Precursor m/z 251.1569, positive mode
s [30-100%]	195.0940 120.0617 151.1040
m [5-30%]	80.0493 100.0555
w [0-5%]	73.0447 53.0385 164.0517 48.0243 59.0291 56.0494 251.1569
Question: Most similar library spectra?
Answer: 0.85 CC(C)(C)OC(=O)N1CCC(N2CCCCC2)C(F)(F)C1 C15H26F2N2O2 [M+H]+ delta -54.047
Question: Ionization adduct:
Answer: [M+H]+
Question: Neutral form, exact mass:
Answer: 250.1493
Question: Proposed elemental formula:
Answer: C11H20F2N2O2
Question: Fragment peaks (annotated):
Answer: 195.0940 C7H13F2N2O2+, 151.1040 C6H13F2N2+, 120.0617 C5H8F2N+, 100.0555 C5H7FN+, 80.0493 C5H6N+
Question: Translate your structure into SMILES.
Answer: CC(C)(C)OC(=O)N1CC(F)(F)CC1CNC
Question: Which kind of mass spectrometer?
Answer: Orbitrap ID-X, MSn scans merged into one pseudo-MS2
Question: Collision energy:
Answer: merged NCE 15/20/40/60
